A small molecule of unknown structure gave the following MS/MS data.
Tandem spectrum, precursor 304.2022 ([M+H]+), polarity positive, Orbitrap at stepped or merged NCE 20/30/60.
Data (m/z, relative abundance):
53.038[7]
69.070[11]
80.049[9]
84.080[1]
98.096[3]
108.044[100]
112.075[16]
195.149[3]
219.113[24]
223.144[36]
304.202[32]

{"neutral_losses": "C5H11N (piperidine) to 219.113", "formula": "C17H25N3O2", "smiles": "Cn1cccc1C(=O)N1CCC(C(=O)N2CCCCC2)CC1"}
